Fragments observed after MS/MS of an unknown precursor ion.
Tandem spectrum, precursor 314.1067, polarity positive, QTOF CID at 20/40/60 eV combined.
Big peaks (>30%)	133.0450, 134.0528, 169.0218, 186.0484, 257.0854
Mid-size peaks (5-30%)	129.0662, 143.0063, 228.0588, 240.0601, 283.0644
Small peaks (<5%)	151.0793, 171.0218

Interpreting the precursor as [M+H]+ gives M = 314.1067 - 1.0073, i.e. 313.0994 Da.
We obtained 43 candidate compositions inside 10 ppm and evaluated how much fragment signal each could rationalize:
C14H17ClFN3O2 +0.3 ppm, 98%
C13H17FN3O3P +0.9 ppm, 91%
C9H14F3N5O4 -1.2 ppm, 71%
C7H14ClF2N9O +5.2 ppm, 91%
best_formula=C14H17ClFN3O2 ppm_error=+0.3 rdbe=7
Going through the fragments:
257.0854 C12H15ClFN2O+, loss of C2H3NO
186.0484 C9H10ClFN+, loss of C5H8N2O2
169.0218 C9H7ClF+, loss of C5H11N3O2
134.0528 C9H7F+, loss of C5H11ClN3O2
133.0450 C9H6F+, loss of C5H12ClN3O2
Matched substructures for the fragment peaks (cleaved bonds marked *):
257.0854 *NCCC(=O)NC1CC1c1ccc(Cl)c(F)c1
186.0484 *NC1CC1c1ccc(Cl)c(F)c1
169.0218 *C1CC1c1ccc(Cl)c(F)c1
134.0528 *c1ccc(C2CC2*)cc1F
Formula C14H17ClFN3O2 - structure CNC(=O)NCCC(=O)NC1CC1c1ccc(Cl)c(F)c1.
